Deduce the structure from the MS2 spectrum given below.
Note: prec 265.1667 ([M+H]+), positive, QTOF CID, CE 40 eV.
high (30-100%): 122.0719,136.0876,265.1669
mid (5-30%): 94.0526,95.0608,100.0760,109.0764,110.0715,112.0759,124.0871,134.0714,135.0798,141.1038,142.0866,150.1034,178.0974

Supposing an [M+H]+ ion, M works out to 265.1667 - 1.0073 = 264.1594 Da.
A 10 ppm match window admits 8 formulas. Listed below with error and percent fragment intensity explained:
C10H21FN4O3 -1.3 ppm, 19%
C13H20N4O2 +3.0 ppm, 100%
C11H25N2O3P -3.2 ppm, 25%
C8H21ClN8 +6.3 ppm, 14%
C10H24N4O2S -9.7 ppm, 19%
On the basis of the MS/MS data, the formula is C13H20N4O2 (+3.0 ppm; 6 rings and double bonds).
How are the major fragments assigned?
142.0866 C7H12NO2+, loss of C6H9N3
136.0876 C7H10N3+, loss of C6H11NO2
134.0714 C7H8N3+, loss of C6H13NO2
122.0719 C6H8N3+, loss of C7H13NO2
112.0759 C6H10NO+, loss of C7H11N3O
109.0764 C6H9N2+, loss of C7H12N2O2
95.0608 C5H7N2+, loss of C8H14N2O2
Likely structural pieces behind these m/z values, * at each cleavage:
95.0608 *c1cc(C)ncn1
Pretty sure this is C1COCC2(CO)CN(c3cc(C)ncn3)CCN12 - formula checks out as C13H20N4O2.
